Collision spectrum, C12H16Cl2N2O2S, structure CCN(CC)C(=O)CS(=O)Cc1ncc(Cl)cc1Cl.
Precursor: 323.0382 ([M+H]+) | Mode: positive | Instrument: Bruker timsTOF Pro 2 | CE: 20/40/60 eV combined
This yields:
strong (>30%): 146.0640 [C6H12NOS+] 160.9800 162.0589 [C6H12NO2S+] 207.9391 [C6H4Cl2NOS+] 305.0279 [C12H15Cl2N2OS+]
CCS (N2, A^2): 165.5
